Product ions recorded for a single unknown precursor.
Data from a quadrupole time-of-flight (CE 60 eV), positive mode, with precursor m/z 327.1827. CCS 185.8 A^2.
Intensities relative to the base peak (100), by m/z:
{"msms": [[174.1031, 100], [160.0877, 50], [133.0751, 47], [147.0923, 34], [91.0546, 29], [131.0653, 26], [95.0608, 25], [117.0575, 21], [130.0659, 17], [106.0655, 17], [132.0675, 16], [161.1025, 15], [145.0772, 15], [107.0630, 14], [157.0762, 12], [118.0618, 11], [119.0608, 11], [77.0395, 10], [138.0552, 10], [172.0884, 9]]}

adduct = [M+H]+
formula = C18H22N4O2
smiles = CCCc1cc(C(=O)N2C3C=C(c4ccnn4C)CC2CC3)no1
